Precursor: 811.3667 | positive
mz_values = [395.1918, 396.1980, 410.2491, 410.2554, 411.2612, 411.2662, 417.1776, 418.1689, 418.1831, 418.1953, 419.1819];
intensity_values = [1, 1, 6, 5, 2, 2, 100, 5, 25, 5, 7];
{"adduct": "[2M+Na]+", "formula": "C23H26N2O4", "instrument": "Bruker timsTOF Pro 2", "collision_energy": "stepped 20/40/60 eV", "ccs": "280.1"}
